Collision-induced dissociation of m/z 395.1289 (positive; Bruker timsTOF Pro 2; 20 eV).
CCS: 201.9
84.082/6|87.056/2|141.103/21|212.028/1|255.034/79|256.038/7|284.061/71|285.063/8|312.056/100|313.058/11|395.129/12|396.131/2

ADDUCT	[M+H]+
FORMULA	C18H20ClFN4O3
PRECURSOR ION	C18H21ClFN4O3+
RDBE	10
GROUPS	lactam; urea; benzene ring; aryl fluoride; aryl chloride
NAME	N-[1-(3-chloro-4-fluorophenyl)-2-oxopyrrolidin-3-yl]-3-(cyclopropylmethyl)-4-oxoimidazolidine-1-carboxamide
SMILES	C1(CN2CN(C(=O)NC3CCN(c4ccc(F)c(Cl)c4)C3=O)CC2=O)CC1
